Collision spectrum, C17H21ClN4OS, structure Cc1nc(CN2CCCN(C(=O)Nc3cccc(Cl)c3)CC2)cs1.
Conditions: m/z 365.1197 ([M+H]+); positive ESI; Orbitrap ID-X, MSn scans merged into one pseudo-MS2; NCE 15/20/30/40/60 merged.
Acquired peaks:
[44.9794, 157]
[58.0650, 27] = C3H8N+
[70.9949, 517]
[99.0916, 44] = C5H11N2+
[112.0214, 711] = C5H6NS+
[130.0320, 48]
[212.1217, 999] = C10H18N3S+
[365.1193, 44] = C17H22ClN4OS+
